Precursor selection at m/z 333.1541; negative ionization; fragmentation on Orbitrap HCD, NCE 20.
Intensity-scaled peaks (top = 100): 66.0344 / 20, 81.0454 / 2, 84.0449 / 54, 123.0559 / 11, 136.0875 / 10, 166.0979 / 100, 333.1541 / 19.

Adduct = [M-H]-
Neutral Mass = 334.1617
Candidate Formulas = C14H21F3N4O2 (-0.9 ppm), C12H26N6OS2 (+1.3 ppm), C9H22ClF3N8 (+1.7 ppm), C17H20F2N4O (+2.6 ppm), C17H23FN4S (-4.1 ppm); 18 CHNOPSFCl formulas within 5 ppm
Formula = C14H21F3N4O2
Fragments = 166.0979 C8H12N3O-; 136.0875 C7H10N3-; 123.0559 C6H7N2O-; 84.0449 C4H6NO-; 66.0344 C4H4N-
Rdbe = 5
Smiles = CC(C)C(NC(=O)N1CCOC(c2ccnn2C)C1)C(F)(F)F
